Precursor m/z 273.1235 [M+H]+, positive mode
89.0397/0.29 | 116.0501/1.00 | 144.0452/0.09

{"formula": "C15H16N2O3", "smiles": "O=C(O)CC1CCCN1C(=O)c1cccc2cc[nH]c12", "instrument": "Bruker timsTOF Pro 2", "collision_energy": "60 eV", "ccs": "160.5"}
